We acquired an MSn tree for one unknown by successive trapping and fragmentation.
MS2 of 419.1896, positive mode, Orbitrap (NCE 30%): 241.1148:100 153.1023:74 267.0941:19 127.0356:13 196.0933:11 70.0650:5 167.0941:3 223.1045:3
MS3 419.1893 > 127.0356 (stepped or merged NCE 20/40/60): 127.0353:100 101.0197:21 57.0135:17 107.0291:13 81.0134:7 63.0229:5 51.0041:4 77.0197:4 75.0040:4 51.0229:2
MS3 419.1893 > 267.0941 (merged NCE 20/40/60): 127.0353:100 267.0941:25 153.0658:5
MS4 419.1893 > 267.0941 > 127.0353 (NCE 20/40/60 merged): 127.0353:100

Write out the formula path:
C21H25F2N4O3+ -(C14H20N4O3)-> C7H5F2+
C21H25F2N4O3+ -(C8H12N2O)-> C13H13F2N2O2+ -(C6H8N2O2)-> C7H5F2+
- Determine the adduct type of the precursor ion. [M+H]+
- Predicted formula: C21H24F2N4O3
- Can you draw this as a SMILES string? O=C(NCc1noc2c1CCCC2)NC1CCCN(Cc2ccc(F)cc2F)C1=O
